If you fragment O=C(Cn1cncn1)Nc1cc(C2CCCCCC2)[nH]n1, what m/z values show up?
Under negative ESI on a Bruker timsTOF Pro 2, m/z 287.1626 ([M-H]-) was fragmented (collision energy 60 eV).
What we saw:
Abundant	121.0283	134.0365	147.0444	204.1151
Less abundant	68.0260	108.0202	122.0359	178.1353	202.0985
Low abundance	80.0259	121.0632	160.0510
Collision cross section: 176.2
